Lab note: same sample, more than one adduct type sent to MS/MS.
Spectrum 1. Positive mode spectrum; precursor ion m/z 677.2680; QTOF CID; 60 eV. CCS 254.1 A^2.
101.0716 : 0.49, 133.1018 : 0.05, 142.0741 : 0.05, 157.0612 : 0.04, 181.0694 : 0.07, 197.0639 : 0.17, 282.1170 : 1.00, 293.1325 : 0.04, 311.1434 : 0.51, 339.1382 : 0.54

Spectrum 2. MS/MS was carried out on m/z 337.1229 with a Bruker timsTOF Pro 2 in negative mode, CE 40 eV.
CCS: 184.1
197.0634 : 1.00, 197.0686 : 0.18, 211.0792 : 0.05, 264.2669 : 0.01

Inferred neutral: 338.1304 from 677.2680 as [2M+H]+, 338.1302 from 337.1229 as [M-H]-
1. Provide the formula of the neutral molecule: C16H22N2O4S
2. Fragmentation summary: from the [2M+H]+ precursor, 282.1170 C14H20NO3S+, 197.0639 C10H13O2S+, 181.0694 C10H13OS+, 142.0741 C6H10N2O2+, 101.0716 C4H9N2O+
3. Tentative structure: CC(C)(C)c1ccc(S(=O)(=O)CC(=O)N2CCNC(=O)C2)cc1
4. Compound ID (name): 4-[2-(4-tert-butylbenzenesulfonyl)acetyl]piperazin-2-one
